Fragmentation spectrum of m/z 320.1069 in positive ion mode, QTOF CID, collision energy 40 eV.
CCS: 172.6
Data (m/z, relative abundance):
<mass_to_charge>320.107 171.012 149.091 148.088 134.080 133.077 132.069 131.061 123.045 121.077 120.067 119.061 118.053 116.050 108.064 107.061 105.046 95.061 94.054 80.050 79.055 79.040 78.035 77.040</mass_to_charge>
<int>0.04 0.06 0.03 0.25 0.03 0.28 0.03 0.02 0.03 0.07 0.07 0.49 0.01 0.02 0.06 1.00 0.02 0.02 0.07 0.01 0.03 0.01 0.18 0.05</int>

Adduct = [M+H]+
Formula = C15H17N3O3S
Smiles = COc1ccccc1S(=O)(=O)NC1CN(c2ccccn2)C1
